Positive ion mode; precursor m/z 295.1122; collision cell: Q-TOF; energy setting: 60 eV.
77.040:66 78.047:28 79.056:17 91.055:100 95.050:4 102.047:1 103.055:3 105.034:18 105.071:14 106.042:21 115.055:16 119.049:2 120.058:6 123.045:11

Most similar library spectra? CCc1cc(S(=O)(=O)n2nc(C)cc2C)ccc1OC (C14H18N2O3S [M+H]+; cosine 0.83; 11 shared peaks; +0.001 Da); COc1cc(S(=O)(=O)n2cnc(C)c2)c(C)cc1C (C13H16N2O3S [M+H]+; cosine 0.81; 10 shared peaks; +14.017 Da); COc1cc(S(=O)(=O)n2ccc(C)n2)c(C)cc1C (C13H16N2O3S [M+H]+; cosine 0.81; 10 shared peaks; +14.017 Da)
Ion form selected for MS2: [M+H]+
Which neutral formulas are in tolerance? C14H16ClFN4 (+0.6 ppm), C11H16F6O2 (-1.8 ppm), C14H18N2O3S (+3.8 ppm), C17H14F4 (+6.0 ppm), C19H18OS (-9.9 ppm); 39 CHNOPSFCl formulas within 10 ppm
What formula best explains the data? C14H18N2O3S
Looking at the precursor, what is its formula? C14H19N2O3S+
Candidate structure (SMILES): CCOc1ccc(S(=O)(=O)n2nc(C)cc2C)cc1C
